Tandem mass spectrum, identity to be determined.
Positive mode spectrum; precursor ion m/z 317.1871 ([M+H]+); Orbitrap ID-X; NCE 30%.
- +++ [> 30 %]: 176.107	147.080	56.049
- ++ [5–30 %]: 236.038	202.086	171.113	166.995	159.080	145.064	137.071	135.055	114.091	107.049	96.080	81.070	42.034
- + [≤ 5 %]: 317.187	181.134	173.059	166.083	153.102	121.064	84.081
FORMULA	C18H24N2O3
SMILES	O=C(NC1CCC(O)CC1)N1CC=C(c2ccc(O)cc2)CC1
